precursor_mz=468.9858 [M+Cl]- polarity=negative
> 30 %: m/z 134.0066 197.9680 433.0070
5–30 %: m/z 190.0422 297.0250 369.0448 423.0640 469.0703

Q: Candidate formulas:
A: C19H15ClN2O4S2 (+0.5 ppm), C13H20Cl2F4O3S2 (-0.7 ppm), C11H13F3N4O7S2 (-3.2 ppm), C19H10Cl2F2N4O2 (+3.5 ppm); 186 CHNOPSFCl formulas within 5 ppm
Q: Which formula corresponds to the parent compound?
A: C19H15ClN2O4S2
Q: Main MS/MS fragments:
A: 433.0070 C19H14ClN2O4S2-; 197.9680 C7H4NO2S2-; 134.0066 C7H4NS-
Q: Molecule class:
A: Organoheterocyclic compounds > Benzothiazoles
Q: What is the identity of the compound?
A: Lanifibranor
Q: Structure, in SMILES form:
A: O=C(O)CCCc1cc2cc(Cl)ccc2n1S(=O)(=O)c1ccc2ncsc2c1
Q: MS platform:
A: Orbitrap ID-X
Q: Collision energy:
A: merged NCE 15/20/60
